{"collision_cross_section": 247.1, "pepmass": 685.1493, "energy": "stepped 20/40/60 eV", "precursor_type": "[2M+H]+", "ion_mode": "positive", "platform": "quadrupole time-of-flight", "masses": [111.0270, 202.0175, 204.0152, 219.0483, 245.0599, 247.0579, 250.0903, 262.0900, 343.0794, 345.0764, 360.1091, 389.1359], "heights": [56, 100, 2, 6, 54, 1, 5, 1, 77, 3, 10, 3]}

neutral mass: 342.0708
formula: C14H18N2O4S2
precursor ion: C28H37N4O8S4+
groups: amide, sulfonamide, furan, thiophene
smiles: CNS(=O)(=O)c1cc(C(=O)N(C)Cc2sccc2C)c(C)o1
